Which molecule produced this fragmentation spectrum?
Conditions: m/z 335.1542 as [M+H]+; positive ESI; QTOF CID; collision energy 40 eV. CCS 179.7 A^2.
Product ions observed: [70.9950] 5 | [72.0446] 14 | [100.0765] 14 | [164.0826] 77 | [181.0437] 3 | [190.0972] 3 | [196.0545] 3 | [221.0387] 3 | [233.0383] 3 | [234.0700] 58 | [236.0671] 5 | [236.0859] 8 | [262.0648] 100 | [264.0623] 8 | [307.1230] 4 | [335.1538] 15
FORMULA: C16H22N4O2S
SMILES: CCN(CC)C(=O)c1sc(-c2c(C)c(C)nn(C)c2=O)nc1C
